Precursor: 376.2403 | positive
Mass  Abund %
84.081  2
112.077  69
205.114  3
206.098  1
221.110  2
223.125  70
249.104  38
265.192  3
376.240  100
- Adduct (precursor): [M+H]+
- Empirical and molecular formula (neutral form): C21H30FN3O2
- Which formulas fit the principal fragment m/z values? 265.192 C15H25N2O2+; 249.104 C13H14FN2O2+; 223.125 C12H16FN2O+; 112.077 C6H10NO+
- Anything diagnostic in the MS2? 84.081 = tetrahydropyridinium (piperidine type)
- Anyone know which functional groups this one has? amide, urea, benzene ring, piperidine, aryl fluoride
- Structure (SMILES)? C(NC(=O)N1CCC(C(=O)Nc2cccc(F)c2)CC1)C1CCC(C)CC1
- Instrument: Bruker timsTOF Pro 2
- Which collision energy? 20 eV
- Collision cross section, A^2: 193.9
